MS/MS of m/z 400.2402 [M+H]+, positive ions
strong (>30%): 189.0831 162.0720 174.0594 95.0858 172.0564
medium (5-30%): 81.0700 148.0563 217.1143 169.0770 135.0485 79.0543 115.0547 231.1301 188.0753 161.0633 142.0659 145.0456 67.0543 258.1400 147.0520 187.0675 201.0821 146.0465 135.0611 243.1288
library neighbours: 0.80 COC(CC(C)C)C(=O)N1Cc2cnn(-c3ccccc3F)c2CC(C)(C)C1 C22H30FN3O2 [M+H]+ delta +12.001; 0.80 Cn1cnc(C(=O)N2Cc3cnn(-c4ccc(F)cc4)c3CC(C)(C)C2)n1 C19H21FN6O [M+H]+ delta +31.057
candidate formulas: C18H33F4N3S (-0.5 ppm), C15H32ClF2N7O (+1.1 ppm), C14H32F2N7O2P (+1.5 ppm), C23H30FN3O2 (+1.8 ppm), C22H38ClNOS (-8.4 ppm); 53 CHNOPSFCl formulas within 10 ppm
formula: C23H30FN3O2
fragments: 231.1301 C14H16FN2+; 217.1143 C13H14FN2+; 189.0831 C11H10FN2+; 174.0594 C10H7FN2+; 172.0564 C11H7FN+; 95.0858 C7H11+; 81.0700 C6H9+; 79.0543 C6H7+
rdbe: 10
smiles: CC1(C)Cc2c(cnn2-c2ccc(F)cc2)CN(C(=O)CC2CCCCC2O)C1
instrument: Bruker timsTOF Pro 2
collision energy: 60 eV
ccs: 198.9
